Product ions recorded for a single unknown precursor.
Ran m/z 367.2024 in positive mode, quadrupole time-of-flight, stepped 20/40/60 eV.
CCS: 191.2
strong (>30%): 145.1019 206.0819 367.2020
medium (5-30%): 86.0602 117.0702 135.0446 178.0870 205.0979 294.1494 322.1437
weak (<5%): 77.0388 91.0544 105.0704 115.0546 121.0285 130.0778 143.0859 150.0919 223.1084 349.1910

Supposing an [M+H]+ ion, M works out to 367.2024 - 1.0073 = 366.1951 Da.
Considering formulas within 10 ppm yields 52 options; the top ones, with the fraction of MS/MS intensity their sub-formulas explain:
C22H26N2O3 +2.1 ppm, 100%
C17H27ClN6O +4.5 ppm, 100%
C16H27N6O2P +5.0 ppm, 100%
C15H23FN8O2 +6.3 ppm, 100%
Tied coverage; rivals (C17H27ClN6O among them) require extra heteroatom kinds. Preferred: C22H26N2O3, +2.1 ppm, RDBE 11.
With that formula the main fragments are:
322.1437 C20H20NO3+, loss of dimethylamine or ethylamine (C2H7N)
294.1494 C19H20NO2+, loss of C3H7NO
206.0819 C11H12NO3+, loss of C11H15N
205.0979 C11H13N2O2+, loss of C11H14O
178.0870 C10H12NO2+, loss of C12H15NO
145.1019 C11H13+, loss of C11H14N2O3
135.0446 C8H7O2+, loss of C14H20N2O
117.0702 C9H9+, loss of C13H18N2O3
86.0602 C4H8NO+, loss of C18H19NO2
Likely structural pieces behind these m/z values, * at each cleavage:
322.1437 *C(=O)COc1ccccc1C(=O)NCC1CCCc2ccccc21
294.1494 *COc1ccccc1C(=O)NCC1CCCc2ccccc21
206.0819 *C(=O)c1ccccc1OCC(=O)N(C)C
178.0870 *c1ccccc1OCC(=O)N(C)C
Conclusion: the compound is CN(C)C(=O)COc1ccccc1C(=O)NCC1CCCc2ccccc21, formula C22H26N2O3.
